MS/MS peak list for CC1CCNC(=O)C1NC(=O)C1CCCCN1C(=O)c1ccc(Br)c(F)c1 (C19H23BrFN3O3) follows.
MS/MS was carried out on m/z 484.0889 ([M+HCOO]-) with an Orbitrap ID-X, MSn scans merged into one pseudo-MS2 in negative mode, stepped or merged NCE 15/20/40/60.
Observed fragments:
High (>30%)	44.998; 78.919 [Br-]; 204.083 [C12H11FNO-]; 438.083 [C19H22BrFN3O3-]
Mid (5-30%)	41.998 [CNO-]; 95.030 [C6H4F-]; 153.067 [C7H9N2O2-]; 172.941 [C6H3BrF-]; 184.077 [C12H10NO-]; 264.135 [C13H18N3O3-]; 284.009 [C12H12BrFNO-]
Low (<5%)	75.024 [C6H3-]; 127.088 [C6H11N2O-]; 264.002 [C12H11BrNO-]; 327.015 [C13H13BrFN2O2-]
